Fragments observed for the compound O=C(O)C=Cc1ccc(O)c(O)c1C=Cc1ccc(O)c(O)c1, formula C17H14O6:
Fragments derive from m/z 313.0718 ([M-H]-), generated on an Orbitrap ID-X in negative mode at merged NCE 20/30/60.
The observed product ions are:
93.0339 2 C6H5O-
108.0210 4 C6H4O2-
109.0289 100 C6H5O2-
119.0495 3 C8H7O-
121.0288 8
123.0445 3
129.0338 3 C9H5O-
135.0444 2 C8H7O2-
145.0287 7 C9H5O2-
146.0365 2 C9H6O2-
147.0443 8 C9H7O2-
158.0364 3 C10H6O2-
159.0443 25 C10H7O2-
185.0235 5 C11H5O3-
186.0313 2 C11H6O3-
203.0341 2 C11H7O4-
237.0547 3
254.0575 5
269.0810 21 C16H13O4-
313.0711 47 C17H13O6-
